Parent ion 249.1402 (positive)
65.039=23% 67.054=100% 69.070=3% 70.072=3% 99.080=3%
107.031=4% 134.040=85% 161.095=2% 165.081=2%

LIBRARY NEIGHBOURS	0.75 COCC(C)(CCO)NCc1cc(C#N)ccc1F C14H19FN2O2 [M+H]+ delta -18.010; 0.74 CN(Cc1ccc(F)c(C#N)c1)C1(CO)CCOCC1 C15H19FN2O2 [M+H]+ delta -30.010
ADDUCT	[M+H]+
NEUTRAL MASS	248.1325
CANDIDATE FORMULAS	C14H17FN2O (+1.7 ppm), C11H18F2N2O2 (-2.9 ppm), C12H22FO2P (-4.9 ppm), C7H14F2N8 (+8.0 ppm); 10 CHNOPSFCl formulas within 10 ppm
FORMULA	C14H17FN2O
PRECURSOR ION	C14H18FN2O+
FRAGMENTS	134.040 C8H5FN+, 67.054 C5H7+, 65.039 C5H5+
SMILES	COCC(NCc1ccc(F)c(C#N)c1)C1CC1
INSTRUMENT	Bruker timsTOF Pro 2
COLLISION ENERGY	40 eV
CCS	161.7
